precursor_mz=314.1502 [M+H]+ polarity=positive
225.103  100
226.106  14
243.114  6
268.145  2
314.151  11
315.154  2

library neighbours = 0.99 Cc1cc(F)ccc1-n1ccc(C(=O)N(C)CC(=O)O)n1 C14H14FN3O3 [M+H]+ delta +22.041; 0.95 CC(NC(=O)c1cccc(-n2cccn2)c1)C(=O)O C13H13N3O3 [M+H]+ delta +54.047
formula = C17H19N3O3
fragments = 225.103 C14H13N2O+
rdbe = 10
name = 2-{[1-(4-methylphenyl)-1H,4H,5H,6H-cyclopenta[c]pyrazol-3-yl]formamido}propanoic acid
smiles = Cc1ccc(-n2nc(C(=O)NC(C)C(=O)O)c3c2CCC3)cc1
instrument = Bruker timsTOF Pro 2
collision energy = 20 eV
ccs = 178.1
